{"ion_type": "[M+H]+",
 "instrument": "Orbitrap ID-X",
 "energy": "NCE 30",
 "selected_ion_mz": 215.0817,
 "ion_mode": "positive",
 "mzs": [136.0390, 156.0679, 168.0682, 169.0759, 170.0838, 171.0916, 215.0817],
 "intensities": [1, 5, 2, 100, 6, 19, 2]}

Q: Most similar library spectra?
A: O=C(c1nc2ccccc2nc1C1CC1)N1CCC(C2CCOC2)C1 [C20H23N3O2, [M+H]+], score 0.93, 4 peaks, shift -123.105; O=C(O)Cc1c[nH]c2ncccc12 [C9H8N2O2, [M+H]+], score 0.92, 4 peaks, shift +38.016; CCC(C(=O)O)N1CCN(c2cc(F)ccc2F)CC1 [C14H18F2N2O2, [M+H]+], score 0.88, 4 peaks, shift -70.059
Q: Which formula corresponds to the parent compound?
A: C12H10N2O2
Q: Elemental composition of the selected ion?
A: C12H11N2O2+
Q: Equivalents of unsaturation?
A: 9
Q: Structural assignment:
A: O=C(O)c1nc2ccccc2nc1C1CC1
